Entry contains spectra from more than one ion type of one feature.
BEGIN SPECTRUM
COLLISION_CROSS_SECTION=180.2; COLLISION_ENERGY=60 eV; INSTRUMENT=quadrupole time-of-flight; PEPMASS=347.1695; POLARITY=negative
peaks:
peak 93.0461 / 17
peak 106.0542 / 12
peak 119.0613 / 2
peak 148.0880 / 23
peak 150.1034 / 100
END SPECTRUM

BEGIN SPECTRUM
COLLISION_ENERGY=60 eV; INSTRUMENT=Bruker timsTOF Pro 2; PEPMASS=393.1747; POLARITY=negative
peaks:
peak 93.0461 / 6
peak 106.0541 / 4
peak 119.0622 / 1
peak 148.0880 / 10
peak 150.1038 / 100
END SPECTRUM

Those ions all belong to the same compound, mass 348.1768 from 347.1695 as [M-H]-; 348.1765 from 393.1747 as [M+HCOO]-.
Provide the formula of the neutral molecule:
C18H22F2N4O
Which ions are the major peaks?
from the [M-H]- precursor, 150.1034 C8H12N3-, 148.0880 C8H10N3-, 106.0542 C6H6N2-, 93.0461 C5H5N2-
SMILES:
CC(CNC(=O)N1CCC(c2c[nH]cn2)CC1)c1ccc(F)cc1F
